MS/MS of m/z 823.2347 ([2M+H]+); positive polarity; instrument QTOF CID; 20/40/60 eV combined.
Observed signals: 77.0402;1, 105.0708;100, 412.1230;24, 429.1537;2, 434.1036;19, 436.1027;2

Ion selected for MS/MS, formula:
C44H43N2O10S2+
Which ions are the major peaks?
105.0708 C8H9+
The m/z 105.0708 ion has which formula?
C8H9+
Molecular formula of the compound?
C22H21NO5S
Total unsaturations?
13
What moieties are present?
amide; sulfone; benzene ring
Structure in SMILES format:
Cc1ccc(CN(C(=O)c2cc3ccccc3oc2=O)C2CCS(=O)(=O)C2)cc1
State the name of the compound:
N-(1,1-dioxo-1lambda6-thiolan-3-yl)-N-[(4-methylphenyl)methyl]-2-oxo-2H-chromene-3-carboxamide
